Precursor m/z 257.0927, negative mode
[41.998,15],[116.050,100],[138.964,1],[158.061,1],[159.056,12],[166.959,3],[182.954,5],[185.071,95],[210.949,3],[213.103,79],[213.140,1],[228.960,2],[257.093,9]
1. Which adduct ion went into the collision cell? [M-H]-
2. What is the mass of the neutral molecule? 258.1004
3. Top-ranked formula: C14H14N2O3
4. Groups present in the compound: carboxylic acid, amide, benzene ring, indole
5. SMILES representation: C(=O)(O)C1(NC(=O)c2cc3ccccc3[nH]2)CCC1
6. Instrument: Orbitrap ID-X
7. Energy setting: NCE 30%
